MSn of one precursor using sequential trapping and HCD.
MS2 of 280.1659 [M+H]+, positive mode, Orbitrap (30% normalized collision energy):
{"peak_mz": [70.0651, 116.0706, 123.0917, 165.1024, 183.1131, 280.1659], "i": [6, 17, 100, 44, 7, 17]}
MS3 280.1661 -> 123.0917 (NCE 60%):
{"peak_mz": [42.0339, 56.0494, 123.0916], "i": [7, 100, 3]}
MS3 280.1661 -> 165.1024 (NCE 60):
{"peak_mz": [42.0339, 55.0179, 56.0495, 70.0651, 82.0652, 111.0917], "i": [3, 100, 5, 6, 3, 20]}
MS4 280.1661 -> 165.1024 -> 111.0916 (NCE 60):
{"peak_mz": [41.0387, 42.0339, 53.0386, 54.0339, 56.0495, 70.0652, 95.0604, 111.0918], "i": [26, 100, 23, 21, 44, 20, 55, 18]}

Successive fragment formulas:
C14H22N3O3+ -(C7H11NO3)-> C7H11N2+
C14H22N3O3+ -(C5H9NO2)-> C9H13N2O+ -(C3H2O)-> C6H11N2+
formula: C14H21N3O3
smiles: Cc1nn(C)c(C)c1CCC(=O)N1CCCC1C(=O)O
